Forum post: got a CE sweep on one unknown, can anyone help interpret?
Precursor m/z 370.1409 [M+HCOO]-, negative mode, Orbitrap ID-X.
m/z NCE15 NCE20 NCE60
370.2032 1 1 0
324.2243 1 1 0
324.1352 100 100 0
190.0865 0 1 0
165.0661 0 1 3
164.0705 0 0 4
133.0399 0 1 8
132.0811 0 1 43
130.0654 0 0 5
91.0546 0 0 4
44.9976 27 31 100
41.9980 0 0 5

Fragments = 324.1352 C18H18N3O3-; 132.0811 C9H10N-
Formula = C18H19N3O3
Smiles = O=C(NCc1ccccn1)C1COCC(=O)N1Cc1ccccc1
